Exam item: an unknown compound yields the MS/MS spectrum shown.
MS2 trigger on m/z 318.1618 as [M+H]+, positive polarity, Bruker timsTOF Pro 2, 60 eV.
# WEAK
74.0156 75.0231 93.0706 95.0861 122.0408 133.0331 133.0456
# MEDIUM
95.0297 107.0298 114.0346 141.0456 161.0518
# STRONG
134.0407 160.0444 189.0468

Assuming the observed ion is [M+H]+, M is 318.1618 - 1.0073 = 317.1545 Da.
29 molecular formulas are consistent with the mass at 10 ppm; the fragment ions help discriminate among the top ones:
C18H24NO2P +0.2 ppm, 56%
C17H20FN3O2 +1.8 ppm, 100%
C12H23N5O3S +7.5 ppm, 83%
Flag: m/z 95.0297 has no C12H23N5O3S-derived formula; C17H20FN3O2 gives C6H4F+.
Formula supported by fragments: C17H20FN3O2, +1.8 ppm, RDBE 9.
Fragment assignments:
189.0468 C10H6FN2O+, loss of C7H15NO
161.0518 C9H6FN2+, loss of C8H15NO2
160.0444 C9H5FN2+, loss of C8H16NO2
95.0861 C7H11+, loss of C10H10FN3O2
95.0297 C6H4F+, loss of C11H17N3O2
Interpreted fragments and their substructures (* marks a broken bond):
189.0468 *C(=O)c1ccn(-c2ccc(F)cc2)n1
161.0518 *c1ccn(-c2ccc(F)cc2)n1
160.0444 *c1ccn(-c2ccc(F)cc2)n1
95.0861 *CC1CCC(*)CC1
The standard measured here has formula C17H20FN3O2 and structure c1cc(F)ccc1-n1ccc(C(=O)NC2CCC(CO)CC2)n1.
